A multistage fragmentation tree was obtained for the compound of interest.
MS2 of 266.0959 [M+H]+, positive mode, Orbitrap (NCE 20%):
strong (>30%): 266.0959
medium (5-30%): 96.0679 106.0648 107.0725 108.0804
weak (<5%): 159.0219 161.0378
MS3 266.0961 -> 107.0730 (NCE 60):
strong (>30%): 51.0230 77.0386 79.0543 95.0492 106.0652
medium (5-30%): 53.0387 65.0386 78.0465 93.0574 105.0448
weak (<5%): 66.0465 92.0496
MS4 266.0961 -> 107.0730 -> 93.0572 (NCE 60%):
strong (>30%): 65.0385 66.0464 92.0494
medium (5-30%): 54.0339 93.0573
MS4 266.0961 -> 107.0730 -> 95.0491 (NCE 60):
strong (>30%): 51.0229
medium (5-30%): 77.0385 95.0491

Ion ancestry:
C12H16N3O2S+ -(C5H7N2O2S)-> C7H9N+ -(CH2)-> C6H7N+
{"formula": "C12H15N3O2S", "smiles": "Cc1n[nH]c(C)c1S(=O)(=O)N(C)c1ccccc1"}
